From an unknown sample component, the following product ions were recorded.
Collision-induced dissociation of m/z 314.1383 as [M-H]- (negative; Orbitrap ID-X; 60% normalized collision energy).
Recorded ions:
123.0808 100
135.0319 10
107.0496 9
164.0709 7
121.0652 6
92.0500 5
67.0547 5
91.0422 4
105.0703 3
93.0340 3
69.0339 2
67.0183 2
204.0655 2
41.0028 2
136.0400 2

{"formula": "C18H21NO4", "smiles": "CCOC(=O)c1ccc(NC(=O)CCc2ccc(CC)o2)cc1"}
